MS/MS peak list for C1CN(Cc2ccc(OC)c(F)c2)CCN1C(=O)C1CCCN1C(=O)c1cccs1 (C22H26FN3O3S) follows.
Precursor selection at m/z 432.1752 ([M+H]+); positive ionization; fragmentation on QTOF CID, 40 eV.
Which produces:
110.990, 100
112.986, 5
139.056, 67
180.048, 73
182.046, 4
208.043, 5
